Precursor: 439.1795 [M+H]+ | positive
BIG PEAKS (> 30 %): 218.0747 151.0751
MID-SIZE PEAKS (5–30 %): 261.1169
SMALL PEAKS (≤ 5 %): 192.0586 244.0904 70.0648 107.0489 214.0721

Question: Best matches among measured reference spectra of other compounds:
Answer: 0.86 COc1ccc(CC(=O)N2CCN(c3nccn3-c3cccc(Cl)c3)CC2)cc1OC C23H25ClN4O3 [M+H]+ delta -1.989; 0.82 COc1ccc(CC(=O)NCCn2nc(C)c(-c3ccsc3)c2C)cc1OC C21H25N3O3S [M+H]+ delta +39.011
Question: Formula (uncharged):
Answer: C23H26N4O3S
Question: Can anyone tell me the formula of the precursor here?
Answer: C23H27N4O3S+
Question: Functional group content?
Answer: amide, methoxy, benzene ring, pyridine, piperazine, thiazole
Question: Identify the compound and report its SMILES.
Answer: COc1ccc(CC(=O)N2CCN(c3ccc(-c4nc(C)cs4)cn3)CC2)cc1OC
Question: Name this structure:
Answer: 2-(3,4-DIMETHOXYPHENYL)-1-{4-[5-(4-METHYL-1,3-THIAZOL-2-YL)PYRIDIN-2-YL]PIPERAZIN-1-YL}ETHAN-1-ONE
Question: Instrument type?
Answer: Orbitrap ID-X
Question: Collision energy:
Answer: 60% (normalized)
